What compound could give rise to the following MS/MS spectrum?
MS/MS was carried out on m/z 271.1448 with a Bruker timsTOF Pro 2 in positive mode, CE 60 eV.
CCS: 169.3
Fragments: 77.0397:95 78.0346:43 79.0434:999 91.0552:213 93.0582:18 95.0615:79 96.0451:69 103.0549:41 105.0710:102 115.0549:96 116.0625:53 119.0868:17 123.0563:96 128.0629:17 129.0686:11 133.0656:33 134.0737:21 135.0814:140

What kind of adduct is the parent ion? [M+H]+. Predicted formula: C16H18N2O2. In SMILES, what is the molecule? Cc1cc(CCNC(=O)c2ccncc2)cc(C)c1O.
